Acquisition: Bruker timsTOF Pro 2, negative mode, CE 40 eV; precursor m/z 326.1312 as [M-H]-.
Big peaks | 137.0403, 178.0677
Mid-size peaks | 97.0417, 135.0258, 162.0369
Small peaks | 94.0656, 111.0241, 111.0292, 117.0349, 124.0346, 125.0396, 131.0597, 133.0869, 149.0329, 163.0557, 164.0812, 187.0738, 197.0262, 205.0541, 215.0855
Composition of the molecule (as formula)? C18H18FN3O2. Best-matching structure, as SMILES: C#CCCC1(CCC(=O)NC(C)c2cc3cc(F)ccc3o2)N=N1. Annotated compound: 3-[3-(but-3-yn-1-yl)-3H-diazirin-3-yl]-N-[1-(5-fluoro-1-benzofuran-2-yl)ethyl]propanamide.
